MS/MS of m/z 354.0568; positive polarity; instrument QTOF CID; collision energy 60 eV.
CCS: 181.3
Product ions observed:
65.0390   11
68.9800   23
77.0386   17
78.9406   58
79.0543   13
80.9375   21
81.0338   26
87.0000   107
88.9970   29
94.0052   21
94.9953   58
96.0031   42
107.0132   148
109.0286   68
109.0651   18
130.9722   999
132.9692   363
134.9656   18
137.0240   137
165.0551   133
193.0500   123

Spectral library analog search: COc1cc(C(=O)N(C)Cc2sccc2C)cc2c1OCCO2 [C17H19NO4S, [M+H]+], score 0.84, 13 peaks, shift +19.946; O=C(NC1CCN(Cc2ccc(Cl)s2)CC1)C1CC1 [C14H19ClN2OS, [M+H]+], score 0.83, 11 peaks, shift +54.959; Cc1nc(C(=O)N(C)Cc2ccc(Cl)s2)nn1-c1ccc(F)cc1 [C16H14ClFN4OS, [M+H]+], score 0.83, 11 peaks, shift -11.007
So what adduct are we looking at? [M+H]+
Neutral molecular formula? C16H16ClNO4S
Top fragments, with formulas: 193.0500 C10H9O4+; 165.0551 C9H9O3+; 137.0240 C7H5O3+; 130.9722 C5H4ClS+; 109.0286 C6H5O2+; 107.0132 C6H3O2+; 96.0031 C5H4S+; 94.9953 C5H3S+
Suggested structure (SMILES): COc1cc(C(=O)N(C)Cc2ccc(Cl)s2)cc2c1OCCO2
